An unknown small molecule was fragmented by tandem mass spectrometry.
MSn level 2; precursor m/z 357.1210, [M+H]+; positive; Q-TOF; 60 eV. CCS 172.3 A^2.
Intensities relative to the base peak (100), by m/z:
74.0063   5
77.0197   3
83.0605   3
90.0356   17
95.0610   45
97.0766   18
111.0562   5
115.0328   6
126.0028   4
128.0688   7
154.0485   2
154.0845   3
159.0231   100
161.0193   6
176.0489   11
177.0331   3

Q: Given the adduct [M+H]+, what is the neutral mass? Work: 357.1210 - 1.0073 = 356.1137 Da.
100 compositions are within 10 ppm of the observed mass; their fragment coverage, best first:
C12H19F3N4O3S +2.0 ppm, 100%
C12H22F2N4O2S2 -4.2 ppm, 100%
C10H16N10O3S +2.7 ppm, 99%
C9H21ClN8O3S -2.4 ppm, 97%
Tied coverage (C12H19F3N4O3S / C12H22F2N4O2S2). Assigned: C12H19F3N4O3S | +2.0 ppm | RDBE 4
Given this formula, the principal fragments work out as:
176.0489 C5H10N3O2S+, loss of C7H10F3NO
128.0688 C4H9F3N+, loss of C8H11N3O3S
115.0328 C4H7N2S+, loss of C8H13F3N2O3
97.0766 C5H9N2+, loss of C7H11F3N2O3S
83.0605 C4H7N2+, loss of C8H13F3N2O3S
Q: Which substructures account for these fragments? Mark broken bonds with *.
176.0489 *NS(=O)(=O)c1cn(C)c(C)n1
128.0688 *N(C)CCC(F)(F)F
97.0766 *c1cn(C)c(C)n1
Answer: C12H19F3N4O3S, Cc1nc(S(=O)(=O)NCCC(=O)N(C)CCC(F)(F)F)cn1C
